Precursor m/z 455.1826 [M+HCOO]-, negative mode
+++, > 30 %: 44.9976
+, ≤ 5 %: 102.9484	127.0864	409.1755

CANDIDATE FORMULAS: C16H31F4O5P (-0.3 ppm), C13H30ClF3N6OS (+0.4 ppm), C23H26N2O5 (+0.5 ppm), C10H25F3N8O6 (-1.3 ppm), C12H28F2N4O9 (+4.8 ppm); 60 CHNOPSFCl formulas within 5 ppm
FORMULA: C23H26N2O5
FRAGMENTS: 409.1755 C23H25N2O5-
CLASS: Phenylpropanoids and polyketides > Coumarins and derivatives > Furanocoumarins
GROUPS: amide, benzene ring, piperidine, furan
SMILES: Cc1oc2c(C)c3oc(=O)c(CC(=O)N4CCC(C(N)=O)CC4)c(C)c3cc2c1C
NAME: 1-[(2,3,5,9-tetramethyl-7-oxo-7H-furo[3,2-g]chromen-6-yl)acetyl]piperidine-4-carboxamide
INSTRUMENT: Orbitrap ID-X
COLLISION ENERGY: NCE 15/20/60 merged
